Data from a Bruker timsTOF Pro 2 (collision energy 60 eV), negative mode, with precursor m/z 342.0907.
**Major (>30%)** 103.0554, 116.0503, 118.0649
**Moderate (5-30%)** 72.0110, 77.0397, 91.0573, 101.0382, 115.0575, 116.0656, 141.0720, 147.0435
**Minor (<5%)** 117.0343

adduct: [M-H]-
formula: C19H18ClNO3
smiles: C(=O)(O)C(Cc1ccccc1)NC(=O)C1CC1c1ccccc1Cl
